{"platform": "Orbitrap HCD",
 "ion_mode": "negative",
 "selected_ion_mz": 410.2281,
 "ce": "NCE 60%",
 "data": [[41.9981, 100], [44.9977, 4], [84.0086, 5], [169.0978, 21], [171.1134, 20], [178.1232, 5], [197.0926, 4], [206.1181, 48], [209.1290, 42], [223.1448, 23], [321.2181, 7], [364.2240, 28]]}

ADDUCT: [M+HCOO]-
FORMULA: C19H31N3O4
DIAGNOSTIC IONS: 41.9981 = cyanate
GROUPS: amide, imide, alcohol, urea
SMILES: O=C(CN1C(=O)NC2(CC(C)CC(C)(C)C2)C1=O)NC(C)(CO)C1CC1
